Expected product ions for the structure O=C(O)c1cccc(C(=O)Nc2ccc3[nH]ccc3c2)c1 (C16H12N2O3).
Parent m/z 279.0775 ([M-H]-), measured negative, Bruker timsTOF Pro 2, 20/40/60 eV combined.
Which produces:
130.054 4
157.041 19
235.087 100
279.077 17
Collision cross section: 177.1
